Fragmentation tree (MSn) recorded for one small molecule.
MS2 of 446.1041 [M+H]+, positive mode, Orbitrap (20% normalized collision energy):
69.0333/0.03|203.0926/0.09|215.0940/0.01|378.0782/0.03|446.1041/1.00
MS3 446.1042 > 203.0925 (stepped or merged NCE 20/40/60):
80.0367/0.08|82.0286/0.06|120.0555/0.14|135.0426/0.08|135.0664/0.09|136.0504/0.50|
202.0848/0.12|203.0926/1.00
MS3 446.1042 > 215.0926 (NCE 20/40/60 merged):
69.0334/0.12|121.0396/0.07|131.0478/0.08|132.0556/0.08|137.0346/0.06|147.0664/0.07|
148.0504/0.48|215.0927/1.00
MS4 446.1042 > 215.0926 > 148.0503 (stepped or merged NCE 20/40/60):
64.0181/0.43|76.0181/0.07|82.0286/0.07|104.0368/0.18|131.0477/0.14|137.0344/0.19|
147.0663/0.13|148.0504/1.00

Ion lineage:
C20H21ClN5O3S+ -(C10H10ClNO2S)-> C10H11N4O+
C20H21ClN5O3S+ -(C9H10ClNO2S)-> C11H11N4O+ -(C4H5N)-> C7H6N3O+
1. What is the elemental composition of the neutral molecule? C20H20ClN5O3S
2. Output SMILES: O=S(=O)(c1cccc(Cl)c1)N1CCN(c2ccc(-c3noc(C4CC4)n3)cn2)CC1
